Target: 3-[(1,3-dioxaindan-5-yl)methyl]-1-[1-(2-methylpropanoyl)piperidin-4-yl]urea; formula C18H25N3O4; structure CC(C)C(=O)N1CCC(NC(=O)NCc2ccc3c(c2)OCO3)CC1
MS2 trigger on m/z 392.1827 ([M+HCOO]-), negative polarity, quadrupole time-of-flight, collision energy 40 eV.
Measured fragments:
# HIGH, 30-100%
86.061 [C4H8NO-] 120.045 [C7H6NO-] 148.041 [C8H6NO2-] 195.111 259.108 346.181 [C18H24N3O4-]
# MID, 5-30%
91.019 [C6H3O-] 118.027 121.028 139.090 [C7H11N2O-] 146.025 [C8H4NO2-] 193.059
